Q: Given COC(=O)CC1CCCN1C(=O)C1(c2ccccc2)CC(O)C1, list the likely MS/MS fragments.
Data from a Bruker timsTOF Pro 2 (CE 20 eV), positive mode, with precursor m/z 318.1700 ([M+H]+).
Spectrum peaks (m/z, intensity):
BEGIN PEAKS
#1 144.1025 100% (C7H14NO2+)
#2 286.1447 54% (C17H20NO3+)
#3 119.0862 22% (C9H11+)
#4 318.1708 19% (C18H24NO4+)
#5 147.0810 14% (C10H11O+)
#6 244.1340 11% (C15H18NO2+)
#7 70.0660 9% (C4H8N+)
#8 91.0550 3% (C7H7+)
#9 129.0706 2% (C10H9+)
#10 112.0764 2% (C6H10NO+)
END PEAKS
